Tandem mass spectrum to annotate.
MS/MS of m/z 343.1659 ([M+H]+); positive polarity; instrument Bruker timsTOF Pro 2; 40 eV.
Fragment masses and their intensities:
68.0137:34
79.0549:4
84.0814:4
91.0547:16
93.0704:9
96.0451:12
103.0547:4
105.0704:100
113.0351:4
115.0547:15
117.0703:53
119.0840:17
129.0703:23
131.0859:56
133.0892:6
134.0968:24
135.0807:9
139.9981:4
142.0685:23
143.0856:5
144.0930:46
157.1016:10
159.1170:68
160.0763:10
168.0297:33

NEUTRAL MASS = 342.1580
PRECURSOR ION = C19H23N2O4+
FRAGMENTS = 159.1170 C12H15+; 144.0930 C11H12+; 131.0859 C10H11+; 117.0703 C9H9+; 105.0704 C8H9+
DIAGNOSTIC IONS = 91.0547 = benzyl/tropylium
FORMULA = C19H22N2O4
RDBE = 10
GROUPS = ester; amide; benzene ring; pyrrolidine
SMILES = CCOC(=O)c1cc(C(=O)N2CC(c3ccc(C)cc3)CC2C)on1
NAME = ethyl 5-[2-methyl-4-(4-methylphenyl)pyrrolidine-1-carbonyl]-1,2-oxazole-3-carboxylate
